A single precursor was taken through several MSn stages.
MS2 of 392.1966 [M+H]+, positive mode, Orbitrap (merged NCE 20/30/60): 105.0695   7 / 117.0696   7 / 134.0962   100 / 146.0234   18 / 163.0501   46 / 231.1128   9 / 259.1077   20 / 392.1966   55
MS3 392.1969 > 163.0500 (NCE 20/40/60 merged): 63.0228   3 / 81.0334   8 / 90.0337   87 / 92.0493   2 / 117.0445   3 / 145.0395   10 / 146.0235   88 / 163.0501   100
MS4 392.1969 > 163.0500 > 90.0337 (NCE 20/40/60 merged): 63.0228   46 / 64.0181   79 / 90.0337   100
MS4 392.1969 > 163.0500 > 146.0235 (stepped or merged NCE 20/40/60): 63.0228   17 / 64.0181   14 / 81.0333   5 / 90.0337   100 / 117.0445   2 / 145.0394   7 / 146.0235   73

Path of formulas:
C23H26N3O3+ -(C15H19NO)-> C8H7N2O2+ -(H3N)-> C8H4NO2+
FORMULA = C23H25N3O3
SMILES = O=C(CCCCCn1c(=O)[nH]c2ccccc2c1=O)N1CCc2ccccc2C1
